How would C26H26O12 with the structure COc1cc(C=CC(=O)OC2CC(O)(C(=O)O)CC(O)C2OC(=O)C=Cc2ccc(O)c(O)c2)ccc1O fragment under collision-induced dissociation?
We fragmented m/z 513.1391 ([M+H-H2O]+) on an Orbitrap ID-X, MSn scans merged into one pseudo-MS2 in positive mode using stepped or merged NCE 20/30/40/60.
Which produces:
#m/e,rel_int,annotation
89.038,100,C7H5+
145.028,98,C9H5O2+
177.055,77,C10H9O3+
163.039,54,C9H7O3+
117.033,54,C8H5O+
135.044,26,C8H7O2+
78.046,21,C6H6+
63.023,15,C5H3+
319.082,14,C16H15O7+
513.142,12,
333.098,10,C17H17O7+
149.060,9,C9H9O2+
134.036,9,C8H6O2+
106.041,6,C7H6O+
79.054,5,C6H7+
77.038,5,C6H5+
95.049,4,C6H7O+
105.033,4,C7H5O+
107.049,4,C7H7O+
91.054,3,C7H7+
